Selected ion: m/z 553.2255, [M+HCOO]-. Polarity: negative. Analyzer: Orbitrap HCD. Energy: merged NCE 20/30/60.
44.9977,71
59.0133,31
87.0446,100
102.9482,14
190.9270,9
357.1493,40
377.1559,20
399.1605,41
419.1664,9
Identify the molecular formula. C27H34F2O7
Major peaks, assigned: 87.0446 C4H7O2-; 59.0133 C2H3O2-; 44.9977 CHO2-
To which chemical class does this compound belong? Pregnane steroids
Deduced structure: CCCC(=O)OC1(C(=O)COC(C)=O)CCC2C3CC(F)C4=CC(=O)C=CC4(C)C3(F)C(O)CC21C
Which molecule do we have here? difluprednate
